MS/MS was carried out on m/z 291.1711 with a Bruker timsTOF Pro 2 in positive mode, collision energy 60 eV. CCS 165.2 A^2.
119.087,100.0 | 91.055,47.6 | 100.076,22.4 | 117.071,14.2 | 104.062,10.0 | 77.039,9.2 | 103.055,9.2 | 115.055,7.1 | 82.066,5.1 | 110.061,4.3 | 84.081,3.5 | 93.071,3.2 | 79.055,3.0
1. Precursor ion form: [M+H]+
2. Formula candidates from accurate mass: C16H22N2O3 (+2.7 ppm), C11H23ClN6O (+5.6 ppm), C16H22F4 (-6.7 ppm); 15 CHNOPSFCl formulas within 10 ppm
3. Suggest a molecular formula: C16H22N2O3
4. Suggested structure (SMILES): Cc1cccc(C)c1CC(=O)N1CCCC(O)(C(N)=O)C1
